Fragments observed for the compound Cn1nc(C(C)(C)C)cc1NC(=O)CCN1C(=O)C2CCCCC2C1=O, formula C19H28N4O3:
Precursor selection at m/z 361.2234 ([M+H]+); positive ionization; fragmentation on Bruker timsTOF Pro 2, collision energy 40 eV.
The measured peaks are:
MZ 95.0496 INT 0.04 | MZ 98.0720 INT 0.47
MZ 152.0826 INT 0.11 | MZ 154.0872 INT 0.22
MZ 154.1347 INT 1.00 | MZ 166.0870 INT 0.97
MZ 180.1025 INT 0.13 | MZ 190.1342 INT 0.06
MZ 208.0973 INT 0.72 | MZ 208.1450 INT 0.32
MZ 305.1606 INT 0.06 | MZ 361.2229 INT 0.22
Ion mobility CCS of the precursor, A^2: 195.6
